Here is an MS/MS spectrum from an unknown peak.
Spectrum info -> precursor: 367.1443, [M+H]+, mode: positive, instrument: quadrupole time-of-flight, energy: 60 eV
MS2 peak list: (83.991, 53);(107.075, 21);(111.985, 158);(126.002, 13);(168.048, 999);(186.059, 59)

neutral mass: 366.1362
precursor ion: C16H23N4O4S+
fragments: 168.048 C8H10NOS+; 111.985 C4H2NOS+; 83.991 C3H2NS+
formula: C16H22N4O4S
rdbe: 8
groups: amide, methoxy, morpholine, thiazole
smiles: C1OCCN(C(=O)c2csc(C(C)(C)C)n2)C1c1noc(COC)n1
